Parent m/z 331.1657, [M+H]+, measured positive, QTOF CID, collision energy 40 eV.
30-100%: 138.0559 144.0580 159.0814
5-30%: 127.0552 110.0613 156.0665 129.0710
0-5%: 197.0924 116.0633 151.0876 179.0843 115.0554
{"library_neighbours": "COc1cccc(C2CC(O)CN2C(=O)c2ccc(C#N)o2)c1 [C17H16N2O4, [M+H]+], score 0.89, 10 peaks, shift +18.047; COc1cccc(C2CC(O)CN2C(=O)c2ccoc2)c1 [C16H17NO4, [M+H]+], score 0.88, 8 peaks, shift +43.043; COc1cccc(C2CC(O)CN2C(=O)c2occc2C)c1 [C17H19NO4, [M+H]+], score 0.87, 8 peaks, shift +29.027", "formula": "C18H22N2O4", "smiles": "CCCc1nc(C(=O)N2CC(O)CC2c2cccc(OC)c2)co1"}
